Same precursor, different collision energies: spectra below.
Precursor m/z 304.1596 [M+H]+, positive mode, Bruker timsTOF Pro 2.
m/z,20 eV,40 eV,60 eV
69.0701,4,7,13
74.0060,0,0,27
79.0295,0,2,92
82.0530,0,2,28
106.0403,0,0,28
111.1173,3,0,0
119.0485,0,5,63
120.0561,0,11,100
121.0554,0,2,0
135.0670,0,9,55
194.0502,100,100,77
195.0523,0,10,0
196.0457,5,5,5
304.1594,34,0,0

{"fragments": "194.0502 C7H8N5S+, 79.0295 C4H3N2+, 69.0701 C5H9+", "formula": "C15H21N5S", "smiles": "c1(-c2cnccn2)nnc(SCC2CCCCCC2)n1C"}
